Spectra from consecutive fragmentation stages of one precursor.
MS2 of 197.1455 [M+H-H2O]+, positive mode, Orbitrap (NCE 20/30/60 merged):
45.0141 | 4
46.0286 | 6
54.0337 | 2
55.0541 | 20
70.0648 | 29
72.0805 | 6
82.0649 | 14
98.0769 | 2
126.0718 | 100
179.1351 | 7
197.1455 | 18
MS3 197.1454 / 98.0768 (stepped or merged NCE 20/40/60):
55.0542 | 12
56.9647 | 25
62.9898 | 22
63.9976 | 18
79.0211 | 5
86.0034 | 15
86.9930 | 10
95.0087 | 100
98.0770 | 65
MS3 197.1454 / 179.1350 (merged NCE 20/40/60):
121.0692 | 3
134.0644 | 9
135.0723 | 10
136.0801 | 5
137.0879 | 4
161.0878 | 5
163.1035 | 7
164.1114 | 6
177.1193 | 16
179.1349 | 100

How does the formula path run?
C9H18BN2O2+, minus C5H9NO gives C4H9BNO+
C9H18BN2O2+, minus H2O gives C9H16BN2O+
Question: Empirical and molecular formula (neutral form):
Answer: C9H19BN2O3
Question: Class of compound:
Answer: Carboxylic acids and derivatives / Amino acids, peptides, and analogues
Question: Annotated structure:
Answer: CC(C)C(N)C(=O)N1CCCC1B(O)O
Question: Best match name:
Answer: Talabostat
